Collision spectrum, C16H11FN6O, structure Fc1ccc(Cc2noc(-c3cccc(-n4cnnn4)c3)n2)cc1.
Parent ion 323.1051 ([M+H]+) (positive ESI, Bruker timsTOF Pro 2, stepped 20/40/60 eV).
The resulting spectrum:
MZ <- c(83.0297, 90.0344, 102.0344, 109.0452, 117.0452, 130.0309, 145.0408, 146.0508, 280.0885, 323.1056)
intensity <- c(15, 16, 3, 100, 29, 4, 39, 6, 6, 16)
CCS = 249.1
